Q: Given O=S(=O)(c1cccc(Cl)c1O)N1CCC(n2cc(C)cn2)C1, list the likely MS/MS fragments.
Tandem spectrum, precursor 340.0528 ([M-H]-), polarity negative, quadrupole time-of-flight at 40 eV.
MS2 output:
mz,intensity
81.046,10
125.987,47
126.995,18
141.982,100
189.950,7
190.957,10
340.053,9
